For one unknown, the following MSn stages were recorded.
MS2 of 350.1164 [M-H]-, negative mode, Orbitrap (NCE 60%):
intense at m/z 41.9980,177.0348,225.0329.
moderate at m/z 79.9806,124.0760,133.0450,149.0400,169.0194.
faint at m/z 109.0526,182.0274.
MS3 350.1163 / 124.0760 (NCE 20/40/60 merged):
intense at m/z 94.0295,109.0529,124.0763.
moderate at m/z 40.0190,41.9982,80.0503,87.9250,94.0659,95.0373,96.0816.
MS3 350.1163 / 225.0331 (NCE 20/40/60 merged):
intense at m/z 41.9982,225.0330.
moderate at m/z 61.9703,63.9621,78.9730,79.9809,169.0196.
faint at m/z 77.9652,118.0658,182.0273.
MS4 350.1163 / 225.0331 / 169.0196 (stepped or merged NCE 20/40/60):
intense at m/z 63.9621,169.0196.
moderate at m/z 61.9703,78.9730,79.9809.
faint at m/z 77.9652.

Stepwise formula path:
C16H20N3O4S-, minus C9H10N2O3S gives C7H10NO-
C16H20N3O4S-, minus C7H11NO gives C9H9N2O3S-, minus C2H2NO gives C7H7NO2S-
- MolecularFormula: C16H21N3O4S
- What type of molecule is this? Benzenesulfonamides
- Output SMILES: CCC1=C(C)CN(C(=O)NCCc2ccc(S(N)(=O)=O)cc2)C1=O
